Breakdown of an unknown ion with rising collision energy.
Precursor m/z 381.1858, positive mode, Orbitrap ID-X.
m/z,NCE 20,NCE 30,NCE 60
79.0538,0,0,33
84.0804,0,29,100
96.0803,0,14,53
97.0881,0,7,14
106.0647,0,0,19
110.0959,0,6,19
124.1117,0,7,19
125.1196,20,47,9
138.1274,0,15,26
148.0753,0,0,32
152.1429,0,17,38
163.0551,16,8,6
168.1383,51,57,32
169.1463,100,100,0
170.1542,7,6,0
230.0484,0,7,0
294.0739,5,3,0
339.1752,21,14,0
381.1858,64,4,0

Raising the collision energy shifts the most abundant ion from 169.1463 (C10H19NO+) to 84.0804 (C5H10N+).
Q: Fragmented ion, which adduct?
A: [M+H]+
Q: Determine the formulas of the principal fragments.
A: 339.1752 C17H27N2O3S+; 169.1463 C10H19NO+; 168.1383 C10H18NO+; 152.1429 C10H18N+; 148.0753 C9H10NO+; 138.1274 C9H16N+; 125.1196 C8H15N+; 124.1117 C8H14N+
Q: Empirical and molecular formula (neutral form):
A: C19H28N2O4S
Q: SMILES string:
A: CC(=O)Nc1cc(S(=O)(=O)N2CCCC(CC3CCOC3)C2)ccc1C
